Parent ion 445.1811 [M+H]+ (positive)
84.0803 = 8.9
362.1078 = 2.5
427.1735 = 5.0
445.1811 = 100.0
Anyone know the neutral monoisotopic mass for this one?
444.1735
Provide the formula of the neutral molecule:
C25H30Cl2N2O
Can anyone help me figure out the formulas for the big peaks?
84.0803 C5H10N+
Predicted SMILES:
OC(c1cc(C23CC4CC(CC(C4)C2)C3)nc2c(Cl)cc(Cl)cc12)C1CCCCN1
MS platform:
Orbitrap ID-X
CE:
NCE 20
